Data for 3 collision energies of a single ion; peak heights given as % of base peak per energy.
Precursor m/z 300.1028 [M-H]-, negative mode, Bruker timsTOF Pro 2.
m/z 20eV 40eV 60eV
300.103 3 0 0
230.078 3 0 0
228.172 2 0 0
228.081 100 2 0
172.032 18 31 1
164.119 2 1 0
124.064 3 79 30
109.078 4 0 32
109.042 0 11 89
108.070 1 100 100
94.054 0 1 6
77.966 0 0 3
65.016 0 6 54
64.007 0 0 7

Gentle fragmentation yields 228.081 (C9H14N3O2S-) as the main ion, while stronger fragmentation makes 108.070 (C6H8N2-) the main ion.
- Formula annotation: C12H19N3O4S
- Tentative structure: CC(C)c1ncc(S(=O)(=O)N(CCC(=O)O)C2CC2)[nH]1
- Title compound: 3-[N-cyclopropyl-2-(propan-2-yl)-1H-imidazole-4-sulfonamido]propanoic acid
